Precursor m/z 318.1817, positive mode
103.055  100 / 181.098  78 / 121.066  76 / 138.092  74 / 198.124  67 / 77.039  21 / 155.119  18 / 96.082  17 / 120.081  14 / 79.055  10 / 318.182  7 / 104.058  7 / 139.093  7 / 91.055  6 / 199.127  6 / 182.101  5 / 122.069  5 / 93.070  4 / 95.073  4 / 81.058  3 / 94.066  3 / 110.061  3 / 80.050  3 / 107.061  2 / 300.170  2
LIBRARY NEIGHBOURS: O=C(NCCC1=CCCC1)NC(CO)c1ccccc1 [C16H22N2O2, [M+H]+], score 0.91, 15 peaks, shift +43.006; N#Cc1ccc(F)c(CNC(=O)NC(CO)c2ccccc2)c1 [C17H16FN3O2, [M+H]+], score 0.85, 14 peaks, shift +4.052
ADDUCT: [M+H]+
NEUTRAL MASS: 317.1739
FORMULA: C17H23N3O3
FRAGMENTS: 181.098 C9H13N2O2+, 121.066 C8H9O+, 103.055 C8H7+
SMILES: Cc1noc(C)c1C(C)CNC(=O)NC(CO)c1ccccc1
INSTRUMENT: Bruker timsTOF Pro 2
COLLISION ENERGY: stepped 20/40/60 eV
CCS: 168.8
